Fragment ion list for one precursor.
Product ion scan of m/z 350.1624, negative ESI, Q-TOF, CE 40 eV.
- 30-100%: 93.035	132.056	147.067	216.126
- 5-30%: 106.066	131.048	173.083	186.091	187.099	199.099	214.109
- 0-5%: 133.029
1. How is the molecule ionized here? [M-H]-
2. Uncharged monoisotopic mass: 351.1695
3. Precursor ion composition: C19H20N5O2-
4. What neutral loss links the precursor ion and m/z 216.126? C8H6O2
5. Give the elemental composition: C19H21N5O2
6. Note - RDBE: 12
7. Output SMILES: C(=O)(COc1ccccc1)N1CCC(Nc2ccc3nc(C)cn3n2)C1
